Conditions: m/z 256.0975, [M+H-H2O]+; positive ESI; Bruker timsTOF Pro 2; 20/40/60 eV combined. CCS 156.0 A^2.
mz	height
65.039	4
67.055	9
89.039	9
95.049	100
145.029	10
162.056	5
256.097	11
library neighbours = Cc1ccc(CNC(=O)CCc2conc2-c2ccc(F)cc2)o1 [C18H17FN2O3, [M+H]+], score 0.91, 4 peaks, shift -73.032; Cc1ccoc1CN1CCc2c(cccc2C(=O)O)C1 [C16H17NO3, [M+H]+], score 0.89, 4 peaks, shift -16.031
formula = C15H15NO4
fragments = 162.056 C9H8NO2+; 145.029 C9H5O2+; 95.049 C6H7O+; 89.039 C7H5+; 67.055 C5H7+; 65.039 C5H5+
smiles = O=C(NC1CCCC1C(=O)O)c1cc2ccccc2o1
